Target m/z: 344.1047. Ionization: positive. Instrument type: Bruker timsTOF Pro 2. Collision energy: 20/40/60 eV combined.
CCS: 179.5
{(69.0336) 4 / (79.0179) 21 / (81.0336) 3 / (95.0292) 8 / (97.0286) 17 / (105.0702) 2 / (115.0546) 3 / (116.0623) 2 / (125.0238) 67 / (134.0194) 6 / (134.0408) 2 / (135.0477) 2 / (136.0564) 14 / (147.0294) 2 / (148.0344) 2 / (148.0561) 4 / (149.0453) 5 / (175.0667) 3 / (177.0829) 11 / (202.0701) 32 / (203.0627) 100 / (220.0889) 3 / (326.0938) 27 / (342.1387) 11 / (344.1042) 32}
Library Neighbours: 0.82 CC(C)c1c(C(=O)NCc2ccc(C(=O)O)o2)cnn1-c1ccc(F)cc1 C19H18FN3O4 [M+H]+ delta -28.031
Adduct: [M+H]+
Neutral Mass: 343.0968
Candidate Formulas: C10H14FN9O2S (-0.3 ppm), C17H14FN3O4 (+1.7 ppm), C13H23Cl2NO5 (+6.1 ppm); 79 CHNOPSFCl formulas within 10 ppm
Formula: C17H14FN3O4
Fragments: 326.0938 C17H13FN3O3+, 203.0627 C11H8FN2O+, 177.0829 C10H10FN2+, 125.0238 C6H5O3+, 97.0286 C5H5O2+, 95.0292 C6H4F+, 79.0179 C5H3O+, 69.0336 C4H5O+
Smiles: Cc1c(C(=O)NCc2ccc(C(=O)O)o2)cnn1-c1ccc(F)cc1
